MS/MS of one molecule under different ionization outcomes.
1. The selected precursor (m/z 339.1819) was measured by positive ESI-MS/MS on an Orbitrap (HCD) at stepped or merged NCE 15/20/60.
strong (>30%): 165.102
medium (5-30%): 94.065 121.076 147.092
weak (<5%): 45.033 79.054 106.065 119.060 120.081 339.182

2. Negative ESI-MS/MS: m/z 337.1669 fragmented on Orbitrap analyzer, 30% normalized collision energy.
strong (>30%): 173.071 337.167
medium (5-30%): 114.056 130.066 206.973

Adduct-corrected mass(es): 338.1746 from 339.1819 as [M+H]+, 338.1742 from 337.1669 as [M-H]-.
Formula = C19H22N4O2
Fragments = from the [M-H]- precursor, 173.071 C10H9N2O-, 130.066 C9H8N-
Smiles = Cc1ccc2[nH]c(C(=O)NC3CCCc4c3cnn4CCO)cc2c1
